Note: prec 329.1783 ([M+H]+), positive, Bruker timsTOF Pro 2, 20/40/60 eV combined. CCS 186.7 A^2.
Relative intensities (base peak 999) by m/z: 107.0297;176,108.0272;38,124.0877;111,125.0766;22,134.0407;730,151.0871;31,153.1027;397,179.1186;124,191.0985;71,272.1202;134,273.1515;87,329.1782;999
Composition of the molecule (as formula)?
C18H21FN4O
Putative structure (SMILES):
CCc1nnc(C2CCCN(Cc3ccc(C#N)c(F)c3)C2C)o1
Substance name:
4-{[(2S,3S)-3-(5-ethyl-1,3,4-oxadiazol-2-yl)-2-methylpiperidin-1-yl]methyl}-2-fluorobenzonitrile
